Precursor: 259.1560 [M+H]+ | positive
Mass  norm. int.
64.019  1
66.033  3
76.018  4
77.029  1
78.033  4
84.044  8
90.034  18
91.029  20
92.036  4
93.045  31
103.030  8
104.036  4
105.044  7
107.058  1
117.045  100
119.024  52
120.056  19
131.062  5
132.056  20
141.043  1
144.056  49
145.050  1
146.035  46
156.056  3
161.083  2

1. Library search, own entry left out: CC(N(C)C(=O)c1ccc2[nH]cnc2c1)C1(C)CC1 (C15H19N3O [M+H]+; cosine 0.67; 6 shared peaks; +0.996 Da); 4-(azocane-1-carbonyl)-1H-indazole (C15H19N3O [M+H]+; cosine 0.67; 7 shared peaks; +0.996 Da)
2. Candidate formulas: C11H19FN4O2 (-1.9 ppm), C14H18N4O (+2.6 ppm), C13H22O5 (+7.7 ppm); 10 CHNOPSFCl formulas within 10 ppm
3. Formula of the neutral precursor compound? C14H18N4O
4. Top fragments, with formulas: 144.056 C8H6N3+; 132.056 C7H6N3+; 117.045 C7H5N2+; 93.045 C5H5N2+; 91.029 C5H3N2+
5. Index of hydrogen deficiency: 8
6. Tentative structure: CC(C)(C)N1CC(Nc2ccc(C#N)nc2)CC1=O
7. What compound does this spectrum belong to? 5-[(1-tert-butyl-5-oxopyrrolidin-3-yl)amino]pyridine-2-carbonitrile
8. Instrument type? Bruker timsTOF Pro 2
9. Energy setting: 60 eV
10. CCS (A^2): 171.4
